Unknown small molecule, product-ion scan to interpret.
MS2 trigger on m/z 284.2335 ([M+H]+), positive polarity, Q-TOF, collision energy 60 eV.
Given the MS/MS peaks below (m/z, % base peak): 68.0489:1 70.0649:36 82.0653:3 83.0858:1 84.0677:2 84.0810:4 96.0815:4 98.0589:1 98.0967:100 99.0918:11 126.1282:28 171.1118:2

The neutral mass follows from [M+H]+ as 284.2335 - 1.0073 = 283.2262 Da.
With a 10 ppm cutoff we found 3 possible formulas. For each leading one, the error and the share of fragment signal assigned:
C15H29N3O2 +0.9 ppm, 100%
C8H26FN9O +6.3 ppm, 1%
C13H28F3N3 +9.5 ppm, 1%
Result: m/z 98.0589 explained (C5H8NO+, C15H29N3O2); not explained (C13H28F3N3).
The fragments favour C15H29N3O2 (+0.9 ppm; RDBE 3).
Formulas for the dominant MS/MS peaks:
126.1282 C8H16N+, loss of C7H14N2O2
99.0918 C5H11N2+, loss of C10H19NO2
98.0967 C6H12N+, loss of C9H18N2O2
96.0815 C6H10N+, loss of C9H20N2O2
84.0810 C5H10N+, loss of C10H20N2O2; tetrahydropyridinium (piperidine type)
82.0653 C5H8N+, loss of C10H22N2O2
70.0649 C4H8N+, loss of C11H22N2O2
Possible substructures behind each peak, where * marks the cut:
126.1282 *CCC1CCCCN1C
99.0918 *CN1CCN(*)CC1
98.0967 *C1CCCCN1C
96.0815 *C1CCCCN1C
Our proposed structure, CC(O)C(=O)N1CCN(CCC2CCCCN2C)CC1, matches the formula C15H29N3O2.
